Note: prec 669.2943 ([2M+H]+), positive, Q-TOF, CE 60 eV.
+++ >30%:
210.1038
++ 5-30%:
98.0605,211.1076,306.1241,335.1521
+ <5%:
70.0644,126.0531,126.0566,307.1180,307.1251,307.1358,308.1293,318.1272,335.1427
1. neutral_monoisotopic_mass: 334.1430
2. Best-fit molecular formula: C19H18N4O2
3. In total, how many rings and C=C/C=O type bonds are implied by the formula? 13
4. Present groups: amide, lactam, benzene ring, pyrazole
5. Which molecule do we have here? N-[4-(1H-indazol-1-yl)phenyl]-6-oxopiperidine-3-carboxamide
6. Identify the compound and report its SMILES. O=C1CCC(C(=O)Nc2ccc(-n3ncc4ccccc43)cc2)CN1
